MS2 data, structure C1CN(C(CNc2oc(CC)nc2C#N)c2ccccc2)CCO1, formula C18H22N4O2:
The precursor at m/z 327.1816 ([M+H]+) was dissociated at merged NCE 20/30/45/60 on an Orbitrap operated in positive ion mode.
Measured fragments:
strong (>30%): 88.0754 103.0538 157.0758 164.1054 185.0709 191.1289 327.1816
medium (5-30%): 115.0538 121.0392 130.0648 136.0742 142.0650 165.1133 192.1003 220.1319 240.1130
